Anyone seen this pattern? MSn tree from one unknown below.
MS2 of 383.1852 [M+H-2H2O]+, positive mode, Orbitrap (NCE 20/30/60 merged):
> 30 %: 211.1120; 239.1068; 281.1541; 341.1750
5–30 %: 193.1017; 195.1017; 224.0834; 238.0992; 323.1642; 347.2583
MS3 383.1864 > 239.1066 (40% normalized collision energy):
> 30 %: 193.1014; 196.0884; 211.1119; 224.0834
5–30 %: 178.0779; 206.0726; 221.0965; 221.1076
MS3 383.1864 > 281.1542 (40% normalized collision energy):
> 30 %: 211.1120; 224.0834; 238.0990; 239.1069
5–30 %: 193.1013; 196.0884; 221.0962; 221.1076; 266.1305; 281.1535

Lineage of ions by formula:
C23H27O5+ -(C7H12O3)-> C16H15O2+
C23H27O5+ -(C4H6O3)-> C19H21O2+
1. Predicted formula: C23H30O7
2. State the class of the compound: Diterpenoids
3. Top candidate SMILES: COC(=O)C1(C)CCC(=O)C2(C)c3c(O)cc(C(C)C)cc3C(O)C(OC(C)=O)C12
